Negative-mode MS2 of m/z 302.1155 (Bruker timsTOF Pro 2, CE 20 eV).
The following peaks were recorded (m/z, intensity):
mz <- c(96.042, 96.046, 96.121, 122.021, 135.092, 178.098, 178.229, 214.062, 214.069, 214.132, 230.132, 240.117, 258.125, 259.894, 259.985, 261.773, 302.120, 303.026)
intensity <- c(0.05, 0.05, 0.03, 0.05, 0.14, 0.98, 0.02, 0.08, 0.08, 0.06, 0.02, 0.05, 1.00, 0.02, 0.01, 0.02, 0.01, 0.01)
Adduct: [M-H]-
Candidate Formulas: C18H16F3N (-2.3 ppm), C15H17N3O4 (+2.9 ppm), C13H14FN7O (-5.3 ppm), C10H23FNO6P (-6.4 ppm); 36 CHNOPSFCl formulas within 10 ppm
Formula: C15H17N3O4
Fragments: 258.125 C14H16N3O2-, 178.098 C9H12N3O-, 135.092 C8H11N2-
Smiles: n1cc(C(=O)NCc2ccc(C(=O)O)o2)c(C(C)C)nc1C
